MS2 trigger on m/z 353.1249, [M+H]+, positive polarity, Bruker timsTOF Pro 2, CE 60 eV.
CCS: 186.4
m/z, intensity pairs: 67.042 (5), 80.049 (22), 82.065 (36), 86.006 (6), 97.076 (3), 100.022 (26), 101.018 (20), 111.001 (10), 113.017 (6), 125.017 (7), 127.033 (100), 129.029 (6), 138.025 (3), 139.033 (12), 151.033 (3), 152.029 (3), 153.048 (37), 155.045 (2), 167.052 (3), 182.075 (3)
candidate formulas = C16H18F2N4OS (+1.9 ppm), C15H26ClO5P (-8.6 ppm), C18H21FO4S (+9.0 ppm), C15H17F5N2O2 (-9.6 ppm), C10H23F2N2O7P (-9.9 ppm); 91 CHNOPSFCl formulas within 10 ppm
formula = C16H18F2N4OS
precursor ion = C16H19F2N4OS+
fragments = 153.048 C7H9N2S+, 127.033 C5H7N2S+, 82.065 C5H8N+
smiles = O=C(CCN1CCN(c2nccs2)CC1)Nc1ccc(F)c(F)c1
